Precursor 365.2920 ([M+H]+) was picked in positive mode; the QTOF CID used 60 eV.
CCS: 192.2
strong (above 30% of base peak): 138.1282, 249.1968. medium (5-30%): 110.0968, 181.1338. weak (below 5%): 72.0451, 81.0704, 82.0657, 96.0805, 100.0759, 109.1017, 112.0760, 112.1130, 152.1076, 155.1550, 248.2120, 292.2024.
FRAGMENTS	249.1968 C15H25N2O+, 181.1338 C10H17N2O+, 138.1282 C9H16N+
FORMULA	C20H36N4O2
RDBE	5
SMILES	CCN(CC)C(=O)N1CCC(C(=O)N2CCC3(CCNCC3)CC2)CC1
